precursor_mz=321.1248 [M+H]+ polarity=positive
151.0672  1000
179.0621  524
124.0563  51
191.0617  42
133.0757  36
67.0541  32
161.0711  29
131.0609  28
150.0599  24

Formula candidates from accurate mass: C16H17FN2O4 (+0.9 ppm), C9H14F6N6 (-2.8 ppm), C19H16N2O3 (+4.5 ppm); 59 CHNOPSFCl formulas within 10 ppm
What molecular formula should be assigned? C16H17FN2O4
Formula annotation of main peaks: 179.0621 C9H8FN2O+; 151.0672 C8H8FN2+; 124.0563 C7H7FN+
rdbe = 9
Structural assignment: O=C1CCc2cc(NC(=O)C3CCC(C(=O)O)C3)c(F)cc2N1
Which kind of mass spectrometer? Bruker timsTOF Pro 2
Energy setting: 60 eV
CCS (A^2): 179.2
